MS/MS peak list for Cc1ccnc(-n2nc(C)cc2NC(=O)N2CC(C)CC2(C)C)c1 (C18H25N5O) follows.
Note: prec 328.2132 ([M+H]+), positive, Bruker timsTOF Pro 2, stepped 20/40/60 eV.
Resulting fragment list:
intense: 215.0944. moderate: 92.0502,114.1286. faint: 97.1019,98.0979,140.1081,172.0852.
CCS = 182.9
